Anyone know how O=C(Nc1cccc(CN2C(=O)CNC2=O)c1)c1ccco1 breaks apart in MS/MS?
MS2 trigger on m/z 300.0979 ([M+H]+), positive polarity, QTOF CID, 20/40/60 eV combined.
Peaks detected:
intense, > 30 %: 132.045 [C8H6NO+], 172.076 [C11H10NO+], 200.071 [C12H10NO2+], 300.098 [C15H14N3O4+] | moderate, 5–30 %: 95.013 [C5H3O2+], 104.050 [C7H6N+], 130.066 [C9H8N+], 144.081 [C10H10N+]
